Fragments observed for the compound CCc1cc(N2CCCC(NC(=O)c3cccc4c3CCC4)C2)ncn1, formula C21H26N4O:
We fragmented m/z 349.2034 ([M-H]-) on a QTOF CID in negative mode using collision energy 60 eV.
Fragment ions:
strong (>30%): 122.0722 [C6H8N3-]
medium (5-30%): 107.0484 136.0886 [C7H10N3-] 136.1013 158.0693 160.0764 [C10H10NO-]
weak (<5%): 78.0348 [C5H4N-] 95.0599 [C5H7N2-]
